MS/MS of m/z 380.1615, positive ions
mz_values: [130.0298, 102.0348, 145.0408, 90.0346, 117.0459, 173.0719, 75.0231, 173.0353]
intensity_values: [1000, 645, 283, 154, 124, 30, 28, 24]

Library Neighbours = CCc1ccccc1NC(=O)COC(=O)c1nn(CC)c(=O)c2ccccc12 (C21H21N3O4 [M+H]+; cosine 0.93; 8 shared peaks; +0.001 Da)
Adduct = [M+H]+
Candidate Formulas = C21H21N3O4 (+2.7 ppm), C13H22F5N3O4 (+3.1 ppm), C9H21F4N9OS (+4.3 ppm), C16H19F2N7O2 (-6.9 ppm), C10H22F4N7O2P (+8.8 ppm); 90 CHNOPSFCl formulas within 10 ppm
Formula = C21H21N3O4
Fragments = 173.0719 C10H9N2O+; 145.0408 C8H5N2O+; 130.0298 C8H4NO+; 117.0459 C7H5N2+; 102.0348 C7H4N+
Smiles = CCn1nc(C(=O)OCC(=O)Nc2c(C)cccc2C)c2ccccc2c1=O
Instrument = Bruker timsTOF Pro 2
Collision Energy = 60 eV
Ccs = 189.4
